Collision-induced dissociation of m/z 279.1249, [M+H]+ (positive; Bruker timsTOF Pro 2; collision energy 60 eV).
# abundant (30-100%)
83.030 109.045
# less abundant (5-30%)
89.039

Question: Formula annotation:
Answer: C13H15FN4O2
Question: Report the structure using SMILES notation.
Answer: CN(Cc1ccc(F)cc1)C(=O)Cn1ncn(C)c1=O
